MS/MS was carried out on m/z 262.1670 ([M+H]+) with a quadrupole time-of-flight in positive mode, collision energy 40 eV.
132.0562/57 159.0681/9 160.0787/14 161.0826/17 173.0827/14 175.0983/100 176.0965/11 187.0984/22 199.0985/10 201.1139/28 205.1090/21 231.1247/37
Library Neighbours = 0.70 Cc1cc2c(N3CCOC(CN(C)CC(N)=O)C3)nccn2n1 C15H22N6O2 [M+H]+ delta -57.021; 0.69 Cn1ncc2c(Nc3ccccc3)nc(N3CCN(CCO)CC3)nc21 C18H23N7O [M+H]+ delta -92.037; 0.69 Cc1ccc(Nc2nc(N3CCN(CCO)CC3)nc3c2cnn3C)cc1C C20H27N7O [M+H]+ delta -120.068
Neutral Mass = 261.1590
Candidate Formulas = C13H19N5O (+2.9 ppm), C11H24N3O2P (-3.4 ppm), C10H23N5OS (-10.0 ppm); 8 CHNOPSFCl formulas within 10 ppm
Formula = C13H19N5O
Rdbe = 7
Groups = alcohol, tertiary amine, nitrile, piperazine, pyrimidine
Name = 2-ethyl-6-[2-(hydroxymethyl)-4-methylpiperazin-1-yl]pyrimidine-4-carbonitrile
Smiles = CCc1nc(C#N)cc(N2CCN(C)CC2CO)n1
